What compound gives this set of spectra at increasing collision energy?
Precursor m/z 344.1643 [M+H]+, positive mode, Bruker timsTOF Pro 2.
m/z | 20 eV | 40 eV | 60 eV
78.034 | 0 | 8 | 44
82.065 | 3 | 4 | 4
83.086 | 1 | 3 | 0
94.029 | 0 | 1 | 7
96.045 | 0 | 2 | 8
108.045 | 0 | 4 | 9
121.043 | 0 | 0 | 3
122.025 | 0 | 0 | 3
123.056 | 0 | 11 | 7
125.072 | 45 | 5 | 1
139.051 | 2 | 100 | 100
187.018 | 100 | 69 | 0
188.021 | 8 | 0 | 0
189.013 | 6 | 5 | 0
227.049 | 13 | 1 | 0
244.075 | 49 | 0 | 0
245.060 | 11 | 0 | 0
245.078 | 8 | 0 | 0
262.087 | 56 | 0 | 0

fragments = 262.087 C9H16N3O4S+; 245.060 C9H13N2O4S+; 244.075 C9H14N3O3S+; 227.049 C9H11N2O3S+; 125.072 C6H9N2O+; 123.056 C6H7N2O+; 78.034 C5H4N+
formula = C15H25N3O4S
name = 4-[cyclohexyl(2-hydroxypropyl)sulfamoyl]-1-methyl-1H-pyrrole-2-carboxamide
smiles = S(=O)(=O)(c1cc(C(N)=O)n(C)c1)N(CC(C)O)C1CCCCC1
